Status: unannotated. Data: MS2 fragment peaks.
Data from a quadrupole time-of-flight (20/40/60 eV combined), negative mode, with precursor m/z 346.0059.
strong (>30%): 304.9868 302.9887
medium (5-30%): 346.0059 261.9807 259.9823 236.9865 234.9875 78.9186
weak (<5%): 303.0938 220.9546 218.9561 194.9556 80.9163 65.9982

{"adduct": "[M-H]-", "neutral_mass": "347.0130", "precursor_ion": "C12H9BrN7O-", "fragments": "259.9823 C11H7BrN3-, 234.9875 C10H8BrN2-, 78.9186 Br-", "diagnostic_ions": "78.9186 = bromide", "formula": "C12H10BrN7O", "rdbe": "11", "groups": "amide; benzene ring; pyrazole; aryl bromide", "smiles": "Cc1c(C(=O)Nc2nnn[nH]2)cnn1-c1cccc(Br)c1"}
